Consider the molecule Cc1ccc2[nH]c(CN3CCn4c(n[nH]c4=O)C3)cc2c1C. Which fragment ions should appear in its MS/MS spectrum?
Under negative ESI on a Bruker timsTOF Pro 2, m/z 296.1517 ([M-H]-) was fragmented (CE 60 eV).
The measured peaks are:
97.028:29[C3H3N3O-] 137.046:4[C5H5N4O-] 139.063:14[C5H7N4O-] 143.074:21[C10H9N-] 156.081:31[C11H10N-] 157.089:49[C11H11N-] 158.098:100[C11H12N-]
